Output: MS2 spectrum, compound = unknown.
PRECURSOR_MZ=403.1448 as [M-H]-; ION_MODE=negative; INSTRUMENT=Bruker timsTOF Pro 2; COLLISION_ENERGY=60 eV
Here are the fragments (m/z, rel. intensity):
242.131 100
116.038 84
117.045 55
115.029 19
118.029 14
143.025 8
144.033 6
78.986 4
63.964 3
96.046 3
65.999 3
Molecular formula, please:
C19H24N4O4S
Assigned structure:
O=C(NC1CCS(=O)(=O)C1)c1nc(C(=O)N2CCCCCC2)c2ccccn12
